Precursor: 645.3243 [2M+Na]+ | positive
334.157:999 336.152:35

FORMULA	C15H25N3O2S
INSTRUMENT	Bruker timsTOF Pro 2
COLLISION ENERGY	40 eV
CCS	256.9
